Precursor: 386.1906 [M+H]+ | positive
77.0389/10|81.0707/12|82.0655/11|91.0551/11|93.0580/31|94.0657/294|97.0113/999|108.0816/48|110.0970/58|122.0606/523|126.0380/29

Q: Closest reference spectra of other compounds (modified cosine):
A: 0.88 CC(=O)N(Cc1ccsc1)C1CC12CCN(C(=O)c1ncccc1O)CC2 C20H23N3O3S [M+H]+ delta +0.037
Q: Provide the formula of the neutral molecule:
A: C21H27N3O2S
Q: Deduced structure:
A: CC(=O)N(Cc1ccsc1)C1CC12CCN(Cc1nc(C)ccc1O)CC2
Q: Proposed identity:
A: N-{6-[(3-hydroxy-6-methylpyridin-2-yl)methyl]-6-azaspiro[2.5]octan-1-yl}-N-[(thiophen-3-yl)methyl]acetamide
Q: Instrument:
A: Bruker timsTOF Pro 2
Q: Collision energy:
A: 60 eV
Q: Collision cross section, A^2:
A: 193.0
